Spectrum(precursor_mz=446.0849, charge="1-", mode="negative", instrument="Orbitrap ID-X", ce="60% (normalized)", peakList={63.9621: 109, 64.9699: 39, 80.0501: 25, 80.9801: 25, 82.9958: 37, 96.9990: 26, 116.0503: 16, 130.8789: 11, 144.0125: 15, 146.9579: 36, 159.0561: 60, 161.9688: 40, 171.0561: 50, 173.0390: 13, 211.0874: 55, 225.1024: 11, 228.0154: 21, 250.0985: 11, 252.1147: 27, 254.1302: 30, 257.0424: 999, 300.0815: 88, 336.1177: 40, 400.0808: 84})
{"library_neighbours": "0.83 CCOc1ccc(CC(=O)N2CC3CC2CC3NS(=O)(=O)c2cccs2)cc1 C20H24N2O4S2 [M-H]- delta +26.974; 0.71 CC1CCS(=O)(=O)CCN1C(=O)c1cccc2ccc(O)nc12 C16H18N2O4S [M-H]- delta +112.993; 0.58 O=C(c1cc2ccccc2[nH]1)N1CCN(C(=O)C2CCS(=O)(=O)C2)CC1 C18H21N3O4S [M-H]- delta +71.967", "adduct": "[M+HCOO]-", "candidate_formulas": "C19H19N3O3S2 (-0.2 ppm), C15H15F3N5O3P (+0.6 ppm), C14H20ClF3N3O3P (-4.0 ppm), C18H15F4NO5 (-4.8 ppm), C12H23ClF3NO6S (-4.9 ppm); 92 CHNOPSFCl formulas within 5 ppm", "formula": "C19H19N3O3S2", "neutral_losses": "CH2O2 (formic acid from the adduct) to 400.0808", "smiles": "O=C(c1ccc2cc[nH]c2c1)N1CC2CC1CC2NS(=O)(=O)c1cccs1"}
